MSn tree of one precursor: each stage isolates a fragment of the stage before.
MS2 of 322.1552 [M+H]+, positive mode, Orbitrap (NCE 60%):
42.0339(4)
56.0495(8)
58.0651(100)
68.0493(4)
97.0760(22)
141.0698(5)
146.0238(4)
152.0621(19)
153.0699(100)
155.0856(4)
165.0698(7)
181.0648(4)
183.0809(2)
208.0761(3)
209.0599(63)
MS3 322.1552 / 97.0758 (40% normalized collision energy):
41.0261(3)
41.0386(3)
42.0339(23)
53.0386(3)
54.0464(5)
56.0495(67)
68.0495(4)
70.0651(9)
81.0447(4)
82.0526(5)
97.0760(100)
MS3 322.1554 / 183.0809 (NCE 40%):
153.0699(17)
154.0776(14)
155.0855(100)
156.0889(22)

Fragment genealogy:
C19H20N3O2+, minus C6H9N3O gives C13H11O+
State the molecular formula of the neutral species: C19H19N3O2. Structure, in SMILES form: CNC(C)Cc1noc(-c2oc3c(ccc4ccccc43)c2C)n1.
